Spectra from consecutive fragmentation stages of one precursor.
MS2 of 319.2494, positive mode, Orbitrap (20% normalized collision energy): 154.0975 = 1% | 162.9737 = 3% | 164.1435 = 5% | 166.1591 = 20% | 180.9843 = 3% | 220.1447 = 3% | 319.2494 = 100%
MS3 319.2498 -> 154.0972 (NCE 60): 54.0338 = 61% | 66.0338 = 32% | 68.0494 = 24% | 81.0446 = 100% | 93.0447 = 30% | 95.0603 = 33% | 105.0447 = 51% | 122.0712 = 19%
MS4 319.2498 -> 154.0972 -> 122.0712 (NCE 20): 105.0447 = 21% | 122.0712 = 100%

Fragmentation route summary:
C18H31N4O+ -(C11H19N)-> C7H12N3O+ -(CH4O)-> C6H8N3+
{"adduct": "[M+H]+", "formula": "C18H30N4O", "smiles": "COCc1nc(C)cc(NC2CCN(CC3CCCC3)CC2)n1"}
